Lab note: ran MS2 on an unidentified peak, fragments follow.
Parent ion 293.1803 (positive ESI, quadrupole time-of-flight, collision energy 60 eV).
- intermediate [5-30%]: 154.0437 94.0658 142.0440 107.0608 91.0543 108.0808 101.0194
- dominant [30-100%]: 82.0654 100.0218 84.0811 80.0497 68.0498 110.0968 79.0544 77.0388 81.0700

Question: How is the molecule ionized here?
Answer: [M+H]+
Question: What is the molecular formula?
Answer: C15H24N4S
Question: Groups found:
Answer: tertiary amine; aniline nitrogen; pyrrolidine
Question: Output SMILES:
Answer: CC(C)N1C2CCC1CN(c1nc(C3CC3)ns1)CC2
Question: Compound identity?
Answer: 3-(3-cyclopropyl-1,2,4-thiadiazol-5-yl)-9-(propan-2-yl)-3,9-diazabicyclo[4.2.1]nonane
